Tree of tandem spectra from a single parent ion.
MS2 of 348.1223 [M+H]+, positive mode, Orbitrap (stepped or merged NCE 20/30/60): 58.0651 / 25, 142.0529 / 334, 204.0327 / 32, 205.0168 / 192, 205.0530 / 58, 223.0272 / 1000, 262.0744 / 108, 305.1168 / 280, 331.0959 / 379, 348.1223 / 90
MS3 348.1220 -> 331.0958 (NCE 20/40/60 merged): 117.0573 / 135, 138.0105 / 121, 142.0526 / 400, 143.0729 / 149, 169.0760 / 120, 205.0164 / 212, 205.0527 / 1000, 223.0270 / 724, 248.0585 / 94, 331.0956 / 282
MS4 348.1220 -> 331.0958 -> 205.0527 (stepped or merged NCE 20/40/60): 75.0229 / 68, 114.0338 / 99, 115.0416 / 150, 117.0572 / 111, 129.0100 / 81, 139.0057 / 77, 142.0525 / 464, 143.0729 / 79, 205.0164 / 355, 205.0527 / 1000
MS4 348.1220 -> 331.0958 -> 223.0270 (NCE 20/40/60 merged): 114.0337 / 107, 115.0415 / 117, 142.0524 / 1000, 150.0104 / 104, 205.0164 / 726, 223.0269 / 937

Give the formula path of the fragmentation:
C16H19ClN5O2+ -(H3N)-> C16H16ClN4O2+
formula	C16H18ClN5O2
smiles	NC(=O)N1CCCN(C(=O)c2ccn(-c3ccc(Cl)cc3)n2)CC1
